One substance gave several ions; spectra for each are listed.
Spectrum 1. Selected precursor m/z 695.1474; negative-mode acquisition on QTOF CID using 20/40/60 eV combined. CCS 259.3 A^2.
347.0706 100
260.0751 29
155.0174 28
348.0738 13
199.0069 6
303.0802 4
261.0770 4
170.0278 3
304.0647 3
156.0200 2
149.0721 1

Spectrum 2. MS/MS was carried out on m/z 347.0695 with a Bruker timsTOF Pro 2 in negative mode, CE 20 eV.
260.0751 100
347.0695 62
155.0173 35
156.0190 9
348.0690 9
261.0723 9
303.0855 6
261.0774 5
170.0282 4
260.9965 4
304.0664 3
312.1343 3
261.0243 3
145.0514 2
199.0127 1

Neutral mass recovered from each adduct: 348.0773 from 695.1474 as [2M-H]-; 348.0768 from 347.0695 as [M-H]-.
{"formula": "C16H16N2O5S", "fragments": "from the [M-H]- precursor, 304.0664 C15H14NO4S-; 261.0723 C13H13N2O2S-; 260.0751 C14H14NO2S-; 170.0282 C7H8NO2S-; 155.0173 C7H7O2S-", "smiles": "Cc1c(C(=O)O)cccc1S(=O)(=O)NC(C(N)=O)c1ccccc1"}
